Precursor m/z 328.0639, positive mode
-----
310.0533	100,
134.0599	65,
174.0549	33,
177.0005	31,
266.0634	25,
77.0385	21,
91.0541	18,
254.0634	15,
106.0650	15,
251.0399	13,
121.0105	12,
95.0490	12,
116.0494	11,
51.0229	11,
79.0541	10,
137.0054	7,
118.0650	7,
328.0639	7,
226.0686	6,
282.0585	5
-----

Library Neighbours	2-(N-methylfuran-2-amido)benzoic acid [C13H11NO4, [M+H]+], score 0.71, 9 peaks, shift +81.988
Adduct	[M+H]+
Neutral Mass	327.0565
Formula	C17H13NO4S
Precursor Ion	C17H14NO4S+
Diagnostic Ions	77.0385 = phenyl
Rdbe	12
Groups	carboxylic acid, benzene ring, pyridine
Smiles	Cn1c(=O)c(Sc2ccccc2C(=O)O)c(O)c2ccccc21
Instrument	Orbitrap ID-X, MSn scans merged into one pseudo-MS2
Collision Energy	stepped or merged NCE 20/30/40/60
